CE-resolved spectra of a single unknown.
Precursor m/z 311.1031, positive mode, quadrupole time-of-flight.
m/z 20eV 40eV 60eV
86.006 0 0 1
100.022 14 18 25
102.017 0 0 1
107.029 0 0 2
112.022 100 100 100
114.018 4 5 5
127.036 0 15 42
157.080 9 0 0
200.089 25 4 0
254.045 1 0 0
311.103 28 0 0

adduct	[M+H]+
formula	C15H16F2N2OS
smiles	CCN(CCc1nccs1)C(=O)Cc1ccc(F)c(F)c1
